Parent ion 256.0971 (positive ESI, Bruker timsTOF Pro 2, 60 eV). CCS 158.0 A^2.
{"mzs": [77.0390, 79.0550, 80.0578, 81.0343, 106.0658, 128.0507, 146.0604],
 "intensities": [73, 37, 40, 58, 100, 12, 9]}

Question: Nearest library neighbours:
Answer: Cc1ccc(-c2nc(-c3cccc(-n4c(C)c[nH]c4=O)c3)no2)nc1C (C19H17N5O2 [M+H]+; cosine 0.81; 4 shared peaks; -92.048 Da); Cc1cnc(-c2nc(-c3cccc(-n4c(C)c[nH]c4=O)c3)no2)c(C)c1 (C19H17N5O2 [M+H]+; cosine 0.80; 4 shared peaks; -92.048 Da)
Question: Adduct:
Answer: [M+H-NH3]+
Question: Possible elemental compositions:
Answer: C15H16N2O3 (+1.0 ppm), C7H21ClN6OS (-8.2 ppm), C15H16F4 (-9.0 ppm); 28 CHNOPSFCl formulas within 10 ppm
Question: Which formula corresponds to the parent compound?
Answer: C15H16N2O3
Question: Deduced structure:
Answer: NC(=O)C(NC(=O)CCc1ccco1)c1ccccc1
